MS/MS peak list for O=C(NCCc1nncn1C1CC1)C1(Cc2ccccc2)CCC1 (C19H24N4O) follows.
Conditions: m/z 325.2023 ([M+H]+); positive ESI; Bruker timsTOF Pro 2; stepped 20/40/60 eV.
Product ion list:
```
- 91.055 100%
- 117.070 2%
- 124.087 5%
- 136.087 46%
- 145.102 18%
- 153.114 11%
- 307.193 13%
- 325.203 85%
```
CCS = 174.7
